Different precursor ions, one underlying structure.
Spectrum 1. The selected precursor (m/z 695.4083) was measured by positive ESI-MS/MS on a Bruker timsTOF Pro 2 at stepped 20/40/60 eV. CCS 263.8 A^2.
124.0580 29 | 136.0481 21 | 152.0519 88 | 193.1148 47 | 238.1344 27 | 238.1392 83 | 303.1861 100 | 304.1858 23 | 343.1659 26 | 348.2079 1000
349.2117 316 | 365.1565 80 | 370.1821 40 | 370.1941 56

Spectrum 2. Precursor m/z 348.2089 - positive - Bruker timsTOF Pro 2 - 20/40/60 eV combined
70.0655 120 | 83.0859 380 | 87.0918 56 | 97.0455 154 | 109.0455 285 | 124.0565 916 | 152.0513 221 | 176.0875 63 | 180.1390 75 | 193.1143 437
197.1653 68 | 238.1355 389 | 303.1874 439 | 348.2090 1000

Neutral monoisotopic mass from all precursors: 347.2005 from 695.4083 as [2M+H]+, 347.2016 from 348.2089 as [M+H]+.
1. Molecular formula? C19H26FN3O2
2. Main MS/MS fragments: from the [M+H]+ precursor, 303.1874 C18H24FN2O+; 238.1355 C12H17FN3O+; 193.1143 C11H14FN2+; 124.0565 C7H7FN+; 83.0859 C6H11+
3. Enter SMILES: NC(=O)C(NC1CCN(C(=O)C2CCCCC2)C1)c1ccc(F)cc1
